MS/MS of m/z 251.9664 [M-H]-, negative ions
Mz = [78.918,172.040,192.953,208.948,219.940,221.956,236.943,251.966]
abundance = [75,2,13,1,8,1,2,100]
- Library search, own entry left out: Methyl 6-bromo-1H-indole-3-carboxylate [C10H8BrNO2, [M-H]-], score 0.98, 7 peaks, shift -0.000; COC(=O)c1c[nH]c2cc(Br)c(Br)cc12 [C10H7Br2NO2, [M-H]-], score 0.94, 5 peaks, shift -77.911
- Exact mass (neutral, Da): 252.9738
- Assigned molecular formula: C10H8BrNO2
- Label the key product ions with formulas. 219.940 C9H3BrNO-; 192.953 C8H4BrN-; 78.918 Br-
- Which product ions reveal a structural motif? 78.918 = bromide
- What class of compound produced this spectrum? Organoheterocyclic compounds / Indoles and derivatives
- Which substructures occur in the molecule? ester; methoxy; benzene ring; indole; aryl bromide
- Structure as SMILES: COC(=O)c1c[nH]c2ccc(Br)cc12
- Compound: Methyl 5-bromo-1H-indole-3-carboxylate
- Instrument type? Orbitrap ID-X
- Collision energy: NCE 20/45/60 merged
